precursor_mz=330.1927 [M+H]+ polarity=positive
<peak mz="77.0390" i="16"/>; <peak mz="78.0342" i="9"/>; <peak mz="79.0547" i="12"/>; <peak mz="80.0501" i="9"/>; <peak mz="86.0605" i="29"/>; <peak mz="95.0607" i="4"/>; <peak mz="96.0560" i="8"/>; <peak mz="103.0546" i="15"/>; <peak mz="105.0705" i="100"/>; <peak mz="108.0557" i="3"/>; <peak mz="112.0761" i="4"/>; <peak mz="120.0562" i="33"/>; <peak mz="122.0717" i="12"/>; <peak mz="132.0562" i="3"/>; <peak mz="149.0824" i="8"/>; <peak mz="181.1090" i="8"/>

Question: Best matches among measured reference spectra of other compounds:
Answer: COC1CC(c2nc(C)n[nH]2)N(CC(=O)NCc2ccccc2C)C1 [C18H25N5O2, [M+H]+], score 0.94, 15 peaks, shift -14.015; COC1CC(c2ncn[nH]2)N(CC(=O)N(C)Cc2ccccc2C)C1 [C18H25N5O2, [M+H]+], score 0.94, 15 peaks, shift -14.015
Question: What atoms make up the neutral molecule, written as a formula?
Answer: C17H23N5O2
Question: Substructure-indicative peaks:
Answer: 77.0390 = phenyl
Question: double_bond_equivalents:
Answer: 9
Question: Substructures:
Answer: amide, methoxy, tertiary amine, benzene ring, pyrrolidine
Question: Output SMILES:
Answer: COC1CC(c2ncn[nH]2)N(CC(=O)NCc2ccccc2C)C1
Question: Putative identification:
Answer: 2-[(2S,4R)-4-methoxy-2-(1H-1,2,4-triazol-5-yl)pyrrolidin-1-yl]-N-[(2-methylphenyl)methyl]acetamide
Question: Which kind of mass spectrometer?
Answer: Bruker timsTOF Pro 2
Question: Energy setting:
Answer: 60 eV
Question: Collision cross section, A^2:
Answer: 180.2
